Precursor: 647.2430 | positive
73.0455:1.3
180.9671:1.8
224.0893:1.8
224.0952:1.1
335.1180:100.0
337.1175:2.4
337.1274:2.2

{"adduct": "[2M+Na]+", "formula": "C18H17FN2O2", "rdbe": "11", "groups": "amide, nitrile, benzene ring, aryl fluoride", "smiles": "CC(C#N)CNC(=O)c1cccc(COc2cccc(F)c2)c1", "instrument": "Bruker timsTOF Pro 2", "collision_energy": "20/40/60 eV combined", "ccs": "239.8"}
